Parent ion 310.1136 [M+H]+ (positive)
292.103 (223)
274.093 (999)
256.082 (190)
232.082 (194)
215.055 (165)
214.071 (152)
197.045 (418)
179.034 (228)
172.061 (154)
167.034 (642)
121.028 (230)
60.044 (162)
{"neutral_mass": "309.1060", "formula": "C11H19NO9", "fragments": "274.093 C11H16NO7+; 197.045 C9H9O5+; 167.034 C8H7O4+", "neutral_losses": "H4O2 (two waters) to 274.093", "class": "Organooxygen compounds / Carbohydrates and carbohydrate conjugates", "groups": "carboxylic acid; amide; alcohol", "smiles": "CC(=O)NC1C(O)CC(O)(C(=O)O)OC1C(O)C(O)CO", "name": "N-acetylneuraminic acid", "instrument": "Orbitrap ID-X", "collision_energy": "NCE 20%"}
